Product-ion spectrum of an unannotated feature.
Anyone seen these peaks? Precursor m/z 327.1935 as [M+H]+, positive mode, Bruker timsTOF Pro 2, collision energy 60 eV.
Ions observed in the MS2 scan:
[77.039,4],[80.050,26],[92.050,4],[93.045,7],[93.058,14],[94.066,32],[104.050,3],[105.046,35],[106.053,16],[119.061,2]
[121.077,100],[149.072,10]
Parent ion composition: C17H23N6O+. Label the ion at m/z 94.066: C6H8N+. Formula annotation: C17H22N6O. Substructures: amide; aniline nitrogen; piperidine; pyrazole; pyrimidine. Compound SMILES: C1CC(c2ccnc(N)n2)CN(C(=O)c2cnn(C)c2C2CC2)C1. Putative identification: 4-[1-(5-cyclopropyl-1-methyl-1H-pyrazole-4-carbonyl)piperidin-3-yl]pyrimidin-2-amine.
